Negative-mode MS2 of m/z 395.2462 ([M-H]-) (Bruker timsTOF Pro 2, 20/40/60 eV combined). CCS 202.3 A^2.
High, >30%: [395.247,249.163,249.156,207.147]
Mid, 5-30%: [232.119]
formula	C23H32N4O2
fragments	249.163 C14H21N2O2-
smiles	C(=O)(NCC1CCCCN1C1CC1)C1CCC(=O)N(C2CC2)C1c1ccncc1
